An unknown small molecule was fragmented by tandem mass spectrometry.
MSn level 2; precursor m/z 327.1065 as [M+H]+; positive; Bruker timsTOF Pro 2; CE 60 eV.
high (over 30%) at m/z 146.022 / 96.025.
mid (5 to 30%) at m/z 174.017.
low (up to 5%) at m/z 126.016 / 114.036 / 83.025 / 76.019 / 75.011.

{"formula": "C14H13F3N4O2", "name": "3-[3-(3-methyl-1,2,4-oxadiazol-5-yl)pyrrolidine-1-carbonyl]-2-(trifluoromethyl)pyridine", "smiles": "Cc1noc(C2CCN(C(=O)c3cccnc3C(F)(F)F)C2)n1"}
